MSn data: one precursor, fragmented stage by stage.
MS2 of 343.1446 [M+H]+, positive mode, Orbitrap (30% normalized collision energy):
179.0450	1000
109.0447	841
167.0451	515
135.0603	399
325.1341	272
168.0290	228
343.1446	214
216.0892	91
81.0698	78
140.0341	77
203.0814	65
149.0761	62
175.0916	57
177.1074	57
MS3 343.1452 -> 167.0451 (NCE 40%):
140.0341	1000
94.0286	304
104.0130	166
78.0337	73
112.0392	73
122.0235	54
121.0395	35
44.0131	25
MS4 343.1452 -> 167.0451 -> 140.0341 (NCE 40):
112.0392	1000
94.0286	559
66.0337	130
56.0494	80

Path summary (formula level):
C19H20FN2O3+ -(C12H13F)-> C7H7N2O3+ -(CHN)-> C6H6NO3+
FORMULA	C19H19FN2O3
SMILES	O=C(O)c1cccc(C(=O)N2CCCCC2Cc2ccc(F)cc2)n1
